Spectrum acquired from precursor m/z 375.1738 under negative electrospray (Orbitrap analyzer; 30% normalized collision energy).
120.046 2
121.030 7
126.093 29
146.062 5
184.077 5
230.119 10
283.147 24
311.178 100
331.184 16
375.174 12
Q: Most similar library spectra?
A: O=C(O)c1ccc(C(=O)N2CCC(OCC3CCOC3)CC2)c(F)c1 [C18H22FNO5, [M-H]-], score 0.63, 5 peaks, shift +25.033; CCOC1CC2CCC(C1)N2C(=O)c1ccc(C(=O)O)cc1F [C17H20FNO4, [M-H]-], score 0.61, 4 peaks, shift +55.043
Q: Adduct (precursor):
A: [M-H]-
Q: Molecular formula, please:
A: C20H25FN2O4
Q: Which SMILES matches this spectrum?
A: C1CN(C(=O)c2ccc(C(=O)O)cc2F)CCC1NC(=O)C1CCCCC1
